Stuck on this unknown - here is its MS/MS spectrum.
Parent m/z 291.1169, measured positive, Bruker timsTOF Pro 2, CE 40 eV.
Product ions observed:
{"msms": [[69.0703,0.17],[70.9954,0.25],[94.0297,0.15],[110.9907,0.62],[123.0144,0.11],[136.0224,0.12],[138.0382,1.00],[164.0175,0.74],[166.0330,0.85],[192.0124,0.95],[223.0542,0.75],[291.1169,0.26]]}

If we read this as [M+H]+, the neutral should be 291.1169 - 1.0073 = 290.1096 Da.
Mass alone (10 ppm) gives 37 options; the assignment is C15H18N2O2S, error +2.5 ppm, RDBE 8.
The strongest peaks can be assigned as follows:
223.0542 C10H11N2O2S+, loss of C5H8
192.0124 C9H6NO2S+, loss of C6H13N
166.0330 C8H8NOS+, loss of C7H11NO
164.0175 C8H6NOS+, loss of C7H13NO
138.0382 C7H8NS+, loss of C8H11NO2
110.9907 C5H3OS+, loss of C10H16N2O
69.0703 C5H9+, loss of C10H10N2O2S
Substructure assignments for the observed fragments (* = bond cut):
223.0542 *N(C)C(=O)c1nc(-c2ccco2)sc1C
192.0124 *C(=O)c1nc(-c2ccco2)sc1C
166.0330 *c1nc(-c2ccco2)sc1C
164.0175 *c1nc(-c2ccco2)sc1C
Best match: Cc1sc(-c2ccco2)nc1C(=O)N(C)C1CCCC1 [C15H18N2O2S]
